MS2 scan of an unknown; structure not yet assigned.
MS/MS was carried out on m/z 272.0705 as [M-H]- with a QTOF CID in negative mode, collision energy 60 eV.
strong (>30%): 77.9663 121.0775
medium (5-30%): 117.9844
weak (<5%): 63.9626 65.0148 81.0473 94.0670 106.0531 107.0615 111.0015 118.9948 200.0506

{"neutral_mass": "273.0783", "precursor_ion": "C10H14N3O4S-", "fragments": "121.0775 C7H9N2-, 77.9663 NO2S-", "formula": "C10H15N3O4S", "rdbe": "5", "groups": "carboxylic acid; sulfonamide; pyrazole", "smiles": "CC(NS(=O)(=O)c1cnn(CC2CC2)c1)C(=O)O"}
